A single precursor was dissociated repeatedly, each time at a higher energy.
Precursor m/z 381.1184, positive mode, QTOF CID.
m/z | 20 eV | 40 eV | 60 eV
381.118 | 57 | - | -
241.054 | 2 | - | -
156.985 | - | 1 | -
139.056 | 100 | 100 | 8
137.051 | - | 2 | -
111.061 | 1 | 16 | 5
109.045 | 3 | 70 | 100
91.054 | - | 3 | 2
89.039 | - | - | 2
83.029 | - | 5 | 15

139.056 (C8H8FO+) is most intense at low collision energy but is overtaken by 109.045 (C7H6F+) at high collision energy.
- How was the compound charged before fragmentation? [M+H]+
- What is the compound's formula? C19H19ClF2N2O2
- SMILES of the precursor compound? Fc1ccc(OC)c(CN2CCN(C(=O)c3ccc(Cl)cc3F)CC2)c1
- Compound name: 1-(4-chloro-2-fluorobenzoyl)-4-[(5-fluoro-2-methoxyphenyl)methyl]piperazine
